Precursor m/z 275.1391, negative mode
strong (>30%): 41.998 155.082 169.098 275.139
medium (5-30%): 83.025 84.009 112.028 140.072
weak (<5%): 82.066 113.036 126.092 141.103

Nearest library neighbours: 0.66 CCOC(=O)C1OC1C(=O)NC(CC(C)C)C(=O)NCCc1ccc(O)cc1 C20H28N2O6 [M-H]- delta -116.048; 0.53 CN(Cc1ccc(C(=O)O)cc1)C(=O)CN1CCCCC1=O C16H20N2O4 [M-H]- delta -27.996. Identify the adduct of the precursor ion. [M-H]-. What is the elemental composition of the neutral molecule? C15H20N2O3. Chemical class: Organic acids and derivatives > Carboxylic acids and derivatives. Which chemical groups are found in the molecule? lactam, phenol, benzene ring, piperazine. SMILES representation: CC(C)CC1NC(=O)C(Cc2ccc(O)cc2)NC1=O. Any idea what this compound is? cyclo(L-Tyr-L-Leu). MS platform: Orbitrap ID-X, MSn scans merged into one pseudo-MS2. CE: stepped or merged NCE 20/30/40/60.
